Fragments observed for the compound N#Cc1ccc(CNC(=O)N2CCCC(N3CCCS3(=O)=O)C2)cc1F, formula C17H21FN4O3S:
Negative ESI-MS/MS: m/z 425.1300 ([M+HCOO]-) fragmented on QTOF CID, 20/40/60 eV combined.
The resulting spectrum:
379.1255 999 C17H20FN4O3S-
120.0144 287 C3H6NO2S-
175.0318 203 C9H4FN2O-
258.1056 162 C14H13FN3O-
91.9820 76 CH2NO2S-
